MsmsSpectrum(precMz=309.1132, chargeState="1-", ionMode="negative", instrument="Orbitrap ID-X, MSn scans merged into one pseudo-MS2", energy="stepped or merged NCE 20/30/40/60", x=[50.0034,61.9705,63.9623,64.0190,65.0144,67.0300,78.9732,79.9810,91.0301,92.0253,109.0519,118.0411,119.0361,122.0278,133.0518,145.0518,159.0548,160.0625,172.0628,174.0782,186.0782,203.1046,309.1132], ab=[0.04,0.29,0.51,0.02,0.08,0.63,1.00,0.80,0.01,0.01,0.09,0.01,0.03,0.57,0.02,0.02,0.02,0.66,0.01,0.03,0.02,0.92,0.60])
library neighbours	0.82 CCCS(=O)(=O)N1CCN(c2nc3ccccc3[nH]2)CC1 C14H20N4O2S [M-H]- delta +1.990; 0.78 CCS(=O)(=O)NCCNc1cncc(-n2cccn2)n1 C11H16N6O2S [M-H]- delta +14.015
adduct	[M-H]-
candidate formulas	C10H20FN4O4P (-0.5 ppm), C12H18N6O2S (-2.3 ppm), C13H19N4O3P (+3.2 ppm), C13H24Cl2N2O2 (-3.2 ppm); 24 CHNOPSFCl formulas within 5 ppm
formula	C12H18N6O2S
smiles	CCCS(=O)(=O)NCCNc1ccc(-n2cccn2)nn1
